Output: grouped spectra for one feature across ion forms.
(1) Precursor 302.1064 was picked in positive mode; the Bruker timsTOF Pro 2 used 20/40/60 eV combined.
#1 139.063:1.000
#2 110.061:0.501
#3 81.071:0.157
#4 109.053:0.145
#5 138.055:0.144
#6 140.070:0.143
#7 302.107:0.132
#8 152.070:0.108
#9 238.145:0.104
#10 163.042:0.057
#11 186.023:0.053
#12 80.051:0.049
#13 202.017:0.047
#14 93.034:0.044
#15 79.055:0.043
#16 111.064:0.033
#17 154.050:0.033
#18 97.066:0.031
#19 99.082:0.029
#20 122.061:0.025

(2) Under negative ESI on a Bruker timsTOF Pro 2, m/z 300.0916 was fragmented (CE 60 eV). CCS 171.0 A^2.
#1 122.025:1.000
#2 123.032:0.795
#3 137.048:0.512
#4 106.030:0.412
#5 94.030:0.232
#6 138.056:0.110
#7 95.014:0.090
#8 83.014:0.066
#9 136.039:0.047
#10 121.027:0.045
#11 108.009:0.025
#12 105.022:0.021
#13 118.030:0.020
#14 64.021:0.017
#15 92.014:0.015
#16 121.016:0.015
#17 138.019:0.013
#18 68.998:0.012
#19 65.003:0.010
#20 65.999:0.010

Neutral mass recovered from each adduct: 301.0991 from 302.1064 as [M+H]+, 301.0989 from 300.0916 as [M-H]-.
Q: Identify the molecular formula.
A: C13H19NO5S
Q: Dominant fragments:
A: from the [M-H]- precursor, 138.056 C7H8NO2-, 137.048 C7H7NO2-, 122.025 C6H4NO2-, 106.030 C6H4NO-, 94.030 C5H4NO-
Q: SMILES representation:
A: COc1cc(O)cc(NS(=O)(=O)CC2CCCCO2)c1
